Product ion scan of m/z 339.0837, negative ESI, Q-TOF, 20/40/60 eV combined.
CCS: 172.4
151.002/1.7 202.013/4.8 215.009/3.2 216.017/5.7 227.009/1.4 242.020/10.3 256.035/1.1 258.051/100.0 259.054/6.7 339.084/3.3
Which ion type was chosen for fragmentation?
[M-H]-
Elemental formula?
C16H13FN6S
Identify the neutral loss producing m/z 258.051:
C3H3N3
Deduced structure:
CN(Cc1nnc[nH]1)c1ncnc2scc(-c3ccc(F)cc3)c12
